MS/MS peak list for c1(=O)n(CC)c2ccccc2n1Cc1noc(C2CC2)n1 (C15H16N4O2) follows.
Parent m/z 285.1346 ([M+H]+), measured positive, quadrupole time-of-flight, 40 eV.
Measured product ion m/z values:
175.088, 999 [C10H11N2O+]; 119.061, 923 [C7H7N2+]; 147.057, 598 [C8H7N2O+]; 147.093, 140 [C9H11N2+]; 190.099, 87; 146.072, 58; 217.109, 53 [C11H13N4O+]; 163.087, 50 [C9H11N2O+]
162.080, 46 [C9H10N2O+]; 92.050, 39; 132.069, 22 [C8H8N2+]; 135.056, 21 [C7H7N2O+]
